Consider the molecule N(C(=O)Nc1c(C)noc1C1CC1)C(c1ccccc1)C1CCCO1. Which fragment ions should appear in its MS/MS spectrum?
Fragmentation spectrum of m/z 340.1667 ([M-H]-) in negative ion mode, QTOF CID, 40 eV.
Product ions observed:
77.0390 60 C6H5-
82.0301 31 C4H4NO-
96.0453 55 C5H6NO-
129.0716 999 C10H9-
157.0549 95 C10H7NO-
158.0971 21 C11H12N-
163.0577 32
164.0568 71
174.0913 27 C11H12NO-
185.0705 44
202.0866 138 C12H12NO2-
